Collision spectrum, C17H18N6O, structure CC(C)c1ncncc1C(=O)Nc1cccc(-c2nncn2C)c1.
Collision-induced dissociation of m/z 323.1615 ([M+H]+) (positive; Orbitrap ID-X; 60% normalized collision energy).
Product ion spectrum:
- 201.077 <999> C10H9N4O+
- 175.098 <110> C9H11N4+
- 149.070 <99>
